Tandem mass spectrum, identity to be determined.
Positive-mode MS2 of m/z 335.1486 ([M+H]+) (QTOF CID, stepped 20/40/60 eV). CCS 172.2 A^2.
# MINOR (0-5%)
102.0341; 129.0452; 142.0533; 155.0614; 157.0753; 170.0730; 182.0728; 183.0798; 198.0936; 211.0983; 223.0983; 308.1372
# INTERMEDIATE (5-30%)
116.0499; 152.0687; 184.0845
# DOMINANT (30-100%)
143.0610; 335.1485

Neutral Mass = 334.1405
Formula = C17H17F3N4
Smiles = C1CC(C(F)(F)F)CN(c2nc3cc(C)nn3c3ccccc23)C1
